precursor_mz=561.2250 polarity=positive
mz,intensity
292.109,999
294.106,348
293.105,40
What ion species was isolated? [2M+Na]+. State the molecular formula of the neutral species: C14H20ClNO2. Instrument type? Bruker timsTOF Pro 2. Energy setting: stepped 20/40/60 eV. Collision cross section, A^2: 233.1.
